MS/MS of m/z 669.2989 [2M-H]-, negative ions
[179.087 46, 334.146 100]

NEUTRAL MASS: 335.1533
FORMULA: C18H22FNO4
FRAGMENTS: 334.146 C18H21FNO4-
GROUPS: carboxylic acid; amide; benzene ring; piperidine; aryl fluoride
NAME: 1-[4-(3-fluorophenyl)oxane-4-carbonyl]piperidine-4-carboxylic acid
SMILES: c1c(F)cccc1C1(C(=O)N2CCC(C(=O)O)CC2)CCOCC1
INSTRUMENT: Bruker timsTOF Pro 2
COLLISION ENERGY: 60 eV
CCS: 255.1
